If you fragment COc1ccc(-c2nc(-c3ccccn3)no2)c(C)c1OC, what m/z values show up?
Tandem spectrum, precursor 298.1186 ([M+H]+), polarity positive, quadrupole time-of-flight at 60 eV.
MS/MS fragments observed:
77.039/326 [C6H5+],78.040/612,79.055/286,91.055/999 [C7H7+],135.045/898 [C8H7O2+],136.052/653
Collision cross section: 172.4
